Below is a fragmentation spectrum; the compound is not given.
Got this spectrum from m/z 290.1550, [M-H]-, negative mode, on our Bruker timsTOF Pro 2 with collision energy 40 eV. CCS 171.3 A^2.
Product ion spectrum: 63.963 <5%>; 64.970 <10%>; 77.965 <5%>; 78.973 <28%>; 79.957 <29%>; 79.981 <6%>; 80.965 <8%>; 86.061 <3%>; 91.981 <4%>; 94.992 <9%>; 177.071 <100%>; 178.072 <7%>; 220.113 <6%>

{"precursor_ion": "C12H24N3O3S-", "fragments": "177.071 C6H13N2O2S-; 94.992 H3N2O2S-; 79.957 O3S-; 78.973 HNO2S-; 64.970 HO2S-", "formula": "C12H25N3O3S", "groups": "amide, sulfonamide", "smiles": "CC(C)C(=O)NCCNS(=O)(=O)N1CCCCCC1"}
